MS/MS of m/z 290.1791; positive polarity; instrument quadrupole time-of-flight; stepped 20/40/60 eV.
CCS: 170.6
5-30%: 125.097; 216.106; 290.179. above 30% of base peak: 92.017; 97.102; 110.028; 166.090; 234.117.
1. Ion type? [M+H]+
2. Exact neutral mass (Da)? 289.1712
3. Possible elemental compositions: C12H21F2N5O (+1.4 ppm), C14H27NO3S (+2.3 ppm), C12H24FN5S (-6.3 ppm); 7 CHNOPSFCl formulas within 10 ppm
4. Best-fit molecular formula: C14H27NO3S
5. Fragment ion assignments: 234.117 C10H20NO3S+; 166.090 C6H16NO2S+; 110.028 C2H8NO2S+
6. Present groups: amide; sulfone
7. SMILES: CC(C)(C)S(=O)(=O)CCNC(=O)CC1CCCCC1
8. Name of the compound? 2-cyclohexyl-N-[2-(2-methylpropane-2-sulfonyl)ethyl]acetamide
